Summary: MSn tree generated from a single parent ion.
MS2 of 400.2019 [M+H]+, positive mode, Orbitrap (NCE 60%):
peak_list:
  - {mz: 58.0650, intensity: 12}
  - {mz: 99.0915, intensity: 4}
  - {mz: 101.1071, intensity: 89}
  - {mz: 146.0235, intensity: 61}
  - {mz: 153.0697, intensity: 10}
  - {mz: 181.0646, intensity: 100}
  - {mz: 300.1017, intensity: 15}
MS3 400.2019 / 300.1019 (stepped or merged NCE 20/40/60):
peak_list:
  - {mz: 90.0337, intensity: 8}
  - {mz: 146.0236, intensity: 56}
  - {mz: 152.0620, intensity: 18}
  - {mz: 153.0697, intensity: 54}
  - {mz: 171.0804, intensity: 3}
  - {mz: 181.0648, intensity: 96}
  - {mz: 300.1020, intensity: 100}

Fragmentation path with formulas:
C25H26N3O2+, minus C5H12N2 gives C20H14NO2+
Formula	C25H25N3O2
Smiles	O=C(c1ccccc1NC(=O)c1ccc(-c2ccccc2)cc1)N1CCN(C)CC1
